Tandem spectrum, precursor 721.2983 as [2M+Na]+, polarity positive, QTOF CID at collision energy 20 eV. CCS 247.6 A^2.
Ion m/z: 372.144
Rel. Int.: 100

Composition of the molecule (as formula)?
C19H19N5O2
Label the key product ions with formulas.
372.144 C19H19N5NaO2+
